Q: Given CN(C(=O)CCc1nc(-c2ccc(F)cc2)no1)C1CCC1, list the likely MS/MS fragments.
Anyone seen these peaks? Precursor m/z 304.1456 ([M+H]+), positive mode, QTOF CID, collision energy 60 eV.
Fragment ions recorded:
{74.0160, 52} {75.0243, 135} {77.0395, 35} {86.0609, 415} {95.0301, 1000} {109.0452, 51} {110.0403, 42} {114.0559, 319} {120.0248, 42} {122.0406, 81} {123.0353, 34} {135.0362, 32} {136.0568, 52} {137.0515, 498} {146.0406, 63} {148.0196, 131} {148.0567, 321} {149.0508, 55} {163.0673, 59} {174.0350, 42}
CCS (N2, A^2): 173.9
